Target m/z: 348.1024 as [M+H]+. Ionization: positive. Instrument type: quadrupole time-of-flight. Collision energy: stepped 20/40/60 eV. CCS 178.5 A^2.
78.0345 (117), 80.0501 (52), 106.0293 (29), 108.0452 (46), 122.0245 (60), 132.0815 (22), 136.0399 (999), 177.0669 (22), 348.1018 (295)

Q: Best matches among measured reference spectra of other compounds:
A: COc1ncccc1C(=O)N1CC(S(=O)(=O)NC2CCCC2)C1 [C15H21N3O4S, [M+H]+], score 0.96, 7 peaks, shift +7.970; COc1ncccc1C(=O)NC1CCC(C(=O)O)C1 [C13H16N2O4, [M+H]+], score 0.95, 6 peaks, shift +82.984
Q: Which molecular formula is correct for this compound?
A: C16H17N3O4S
Q: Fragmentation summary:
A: 136.0399 C7H6NO2+, 122.0245 C6H4NO2+, 108.0452 C6H6NO+, 80.0501 C5H6N+, 78.0345 C5H4N+
Q: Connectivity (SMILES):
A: COc1ncccc1C(=O)N1CC(S(=O)(=O)Nc2ccccc2)C1
